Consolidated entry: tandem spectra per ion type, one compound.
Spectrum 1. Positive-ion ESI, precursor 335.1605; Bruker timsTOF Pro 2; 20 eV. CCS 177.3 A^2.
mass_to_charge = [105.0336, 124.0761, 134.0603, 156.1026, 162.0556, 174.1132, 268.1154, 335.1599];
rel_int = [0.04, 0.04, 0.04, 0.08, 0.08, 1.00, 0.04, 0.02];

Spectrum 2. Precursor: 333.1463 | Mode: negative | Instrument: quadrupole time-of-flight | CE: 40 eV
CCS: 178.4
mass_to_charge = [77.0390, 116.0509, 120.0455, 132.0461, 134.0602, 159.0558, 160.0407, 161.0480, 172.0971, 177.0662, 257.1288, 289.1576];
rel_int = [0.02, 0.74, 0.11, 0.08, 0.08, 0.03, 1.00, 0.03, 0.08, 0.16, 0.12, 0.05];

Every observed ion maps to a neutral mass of 334.1532 from 335.1605 as [M+H]+; 334.1536 from 333.1463 as [M-H]-.
formula: C17H22N2O5
fragments: from the [M+H]+ precursor, 174.1132 C8H16NO3+; 162.0556 C9H8NO2+; 156.1026 C8H14NO2+; 124.0761 C7H10NO+; 105.0336 C7H5O+
name: 3-(methoxymethyl)-1-[2-(phenylformamido)acetyl]piperidine-3-carboxylic acid
smiles: COCC1(C(=O)O)CCCN(C(=O)CNC(=O)c2ccccc2)C1
